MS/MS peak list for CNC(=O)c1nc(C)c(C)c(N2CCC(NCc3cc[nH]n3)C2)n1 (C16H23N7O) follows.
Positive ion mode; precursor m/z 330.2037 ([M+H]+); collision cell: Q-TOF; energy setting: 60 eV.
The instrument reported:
mz,intensity,formula
81.0455,366,C4H5N2+
93.0454,196,C5H5N2+
105.0459,185,C6H5N2+
106.0521,105,C6H6N2+
109.0769,131,C6H9N2+
121.0769,222,C7H9N2+
122.0735,140,C6H8N3+
134.0733,280,C7H8N3+
136.0883,114,C7H10N3+
146.0728,236,C8H8N3+
148.0878,189,C8H10N3+
157.0769,172,C10H9N2+
163.0989,999,C8H11N4+
174.1038,205,C10H12N3+
175.0996,149,C9H11N4+
205.1094,107,C10H13N4O+
